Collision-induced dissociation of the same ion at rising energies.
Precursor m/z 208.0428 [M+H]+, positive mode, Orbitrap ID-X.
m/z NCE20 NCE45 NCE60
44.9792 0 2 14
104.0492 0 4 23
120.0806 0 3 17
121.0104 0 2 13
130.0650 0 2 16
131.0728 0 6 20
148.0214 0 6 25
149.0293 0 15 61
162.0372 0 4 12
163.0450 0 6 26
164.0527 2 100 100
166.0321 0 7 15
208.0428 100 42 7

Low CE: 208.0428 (C10H10NO2S+) most intense. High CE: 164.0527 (C9H10NS+) most intense.
Q: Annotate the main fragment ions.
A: 166.0321 C8H8NOS+, 164.0527 C9H10NS+, 163.0450 C9H9NS+, 162.0372 C9H8NS+, 149.0293 C8H7NS+, 148.0214 C8H6NS+
Q: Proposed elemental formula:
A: C10H9NO2S
Q: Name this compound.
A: 4,6-dimethylthieno[2,3-b]pyridine-2-carboxylic acid
Q: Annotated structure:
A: Cc1cc(C)c2cc(C(=O)O)sc2n1
